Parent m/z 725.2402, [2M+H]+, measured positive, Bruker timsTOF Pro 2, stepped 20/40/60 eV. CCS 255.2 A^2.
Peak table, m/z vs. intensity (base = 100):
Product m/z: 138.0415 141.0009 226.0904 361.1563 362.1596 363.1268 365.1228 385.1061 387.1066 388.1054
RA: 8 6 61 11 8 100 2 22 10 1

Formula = C15H18N6O3S
Smiles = CC(C)(C)C(NS(=O)(=O)c1ccccc1)c1nc(-c2nnc[nH]2)no1
